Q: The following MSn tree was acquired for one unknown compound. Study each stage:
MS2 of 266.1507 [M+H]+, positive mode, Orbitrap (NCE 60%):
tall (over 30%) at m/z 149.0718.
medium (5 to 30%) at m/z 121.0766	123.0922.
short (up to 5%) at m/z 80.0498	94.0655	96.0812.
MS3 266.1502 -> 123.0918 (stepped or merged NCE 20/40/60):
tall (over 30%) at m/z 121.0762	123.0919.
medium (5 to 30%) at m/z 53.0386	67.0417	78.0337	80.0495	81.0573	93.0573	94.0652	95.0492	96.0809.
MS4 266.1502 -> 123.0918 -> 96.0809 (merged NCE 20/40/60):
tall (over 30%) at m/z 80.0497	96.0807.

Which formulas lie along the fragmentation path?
C13H20N3O3+ -(C6H9NO3)-> C7H11N2+ -(CHN)-> C6H10N+
FORMULA	C13H19N3O3
SMILES	Cc1ccc(NC(=O)NC2(CO)CCOC2)c(C)n1
